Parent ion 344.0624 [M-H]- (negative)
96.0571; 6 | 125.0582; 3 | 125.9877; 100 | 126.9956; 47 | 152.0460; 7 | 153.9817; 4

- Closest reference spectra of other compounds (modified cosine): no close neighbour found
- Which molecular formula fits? C14H14ClF2N3O3
- Any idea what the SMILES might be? COc1c(NC(=O)c2cc(Cl)ccc2OC(F)F)c(C)nn1C
- Best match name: 5-chloro-2-(difluoromethoxy)-N-(5-methoxy-1,3-dimethyl-1H-pyrazol-4-yl)benzamide
- MS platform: Bruker timsTOF Pro 2
- CE: 60 eV
- CCS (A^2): 174.5
